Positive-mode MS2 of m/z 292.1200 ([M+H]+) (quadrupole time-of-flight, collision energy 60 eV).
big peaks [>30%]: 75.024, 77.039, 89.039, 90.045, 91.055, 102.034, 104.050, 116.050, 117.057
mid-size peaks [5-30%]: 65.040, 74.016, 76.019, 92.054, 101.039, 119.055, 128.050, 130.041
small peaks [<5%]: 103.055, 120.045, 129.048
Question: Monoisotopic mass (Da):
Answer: 291.1120
Question: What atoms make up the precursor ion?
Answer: C16H14N5O+
Question: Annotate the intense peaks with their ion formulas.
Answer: 116.050 C8H6N+, 102.034 C7H4N+, 91.055 C7H7+
Question: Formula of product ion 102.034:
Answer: C7H4N+
Question: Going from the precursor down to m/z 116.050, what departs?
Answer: C8H8N4O
Question: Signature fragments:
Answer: 77.039 = phenyl
Question: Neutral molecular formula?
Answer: C16H13N5O
Question: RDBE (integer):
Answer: 13
Question: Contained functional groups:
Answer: nitrile; benzene ring
Question: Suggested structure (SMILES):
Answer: N#Cc1cccc(OCCn2nnc(-c3ccccc3)n2)c1
